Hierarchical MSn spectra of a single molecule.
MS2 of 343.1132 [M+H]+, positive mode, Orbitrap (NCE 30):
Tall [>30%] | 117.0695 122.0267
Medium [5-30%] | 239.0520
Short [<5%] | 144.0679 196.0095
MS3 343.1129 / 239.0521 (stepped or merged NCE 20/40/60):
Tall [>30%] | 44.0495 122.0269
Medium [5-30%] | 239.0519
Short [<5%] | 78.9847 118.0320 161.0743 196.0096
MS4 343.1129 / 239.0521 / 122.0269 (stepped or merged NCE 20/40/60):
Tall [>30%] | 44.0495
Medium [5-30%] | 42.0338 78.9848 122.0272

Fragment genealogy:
C15H23N2O3S2+, minus C8H8 gives C7H15N2O3S2+, minus C4H7NOS gives C3H8NO2S+
Proposed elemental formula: C15H22N2O3S2. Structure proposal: CN(CC(=O)N1CCSC(c2ccccc2)CC1)S(C)(=O)=O.
